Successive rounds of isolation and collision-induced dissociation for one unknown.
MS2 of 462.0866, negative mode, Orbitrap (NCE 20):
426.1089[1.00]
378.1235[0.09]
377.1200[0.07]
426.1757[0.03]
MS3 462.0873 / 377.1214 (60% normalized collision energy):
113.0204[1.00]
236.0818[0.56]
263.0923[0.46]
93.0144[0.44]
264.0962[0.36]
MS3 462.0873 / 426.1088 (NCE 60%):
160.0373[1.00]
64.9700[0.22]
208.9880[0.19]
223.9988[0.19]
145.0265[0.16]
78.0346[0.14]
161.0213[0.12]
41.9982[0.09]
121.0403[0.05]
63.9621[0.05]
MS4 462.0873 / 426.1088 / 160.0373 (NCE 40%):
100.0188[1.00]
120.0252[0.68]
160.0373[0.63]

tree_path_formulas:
C19H20ClF3N3O3S-, minus CClF2 gives C18H20FN3O3S-
C19H20ClF3N3O3S-, minus ClH gives C19H19F3N3O3S-
Question: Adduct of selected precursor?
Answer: [M+Cl]-
Question: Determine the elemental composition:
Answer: C19H20F3N3O3S
Question: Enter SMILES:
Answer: O=C(c1ccncc1)N1CCC(CNS(=O)(=O)c2ccc(C(F)(F)F)cc2)CC1
